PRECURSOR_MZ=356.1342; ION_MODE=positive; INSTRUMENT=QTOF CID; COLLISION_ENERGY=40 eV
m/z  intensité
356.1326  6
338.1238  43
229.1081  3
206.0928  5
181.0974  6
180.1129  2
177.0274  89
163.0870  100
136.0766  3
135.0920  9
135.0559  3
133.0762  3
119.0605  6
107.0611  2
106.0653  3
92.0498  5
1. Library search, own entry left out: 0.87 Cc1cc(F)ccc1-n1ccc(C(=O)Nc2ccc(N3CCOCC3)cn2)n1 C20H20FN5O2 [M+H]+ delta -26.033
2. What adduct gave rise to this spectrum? [M+H]+
3. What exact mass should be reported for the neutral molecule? 355.1256
4. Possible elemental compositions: C11H22ClN5O6 (+3.0 ppm), C15H16F3N5O2 (+3.7 ppm), C11H21F4NO7 (+4.2 ppm); 71 CHNOPSFCl formulas within 10 ppm
5. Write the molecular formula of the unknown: C15H16F3N5O2
6. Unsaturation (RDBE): 9
7. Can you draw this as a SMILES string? O=C(Nc1ccc(N2CCOCC2)cn1)c1cnn(CC(F)(F)F)c1
